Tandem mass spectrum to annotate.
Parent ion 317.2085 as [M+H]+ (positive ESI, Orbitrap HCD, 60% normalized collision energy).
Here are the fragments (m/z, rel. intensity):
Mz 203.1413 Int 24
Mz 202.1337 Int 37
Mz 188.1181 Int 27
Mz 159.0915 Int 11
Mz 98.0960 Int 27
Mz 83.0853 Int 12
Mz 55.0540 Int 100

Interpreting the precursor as [M+H]+ gives M = 317.2085 - 1.0073, i.e. 316.2012 Da.
9 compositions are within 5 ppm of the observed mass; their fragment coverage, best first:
C16H24N6O +0.2 ppm, 100%
C13H25FN6O2 -3.4 ppm, 69%
C16H32N2S2 +1.7 ppm, 59%
C11H24F4N6 +4.3 ppm, 59%
Assigned: C16H24N6O; ppm error +0.2; rings + double bonds 8.
How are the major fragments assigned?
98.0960 C6H12N+, loss of C10H13N5O
83.0853 C6H11+, loss of C10H14N6O
55.0540 C4H7+, loss of C12H18N6O
We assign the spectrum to 5,6-di(1-azepanyl)[1,2,5]oxadiazolo[3,4-b]pyrazine, formula C16H24N6O, SMILES C1CCCN(c2nc3nonc3nc2N2CCCCCC2)CC1.
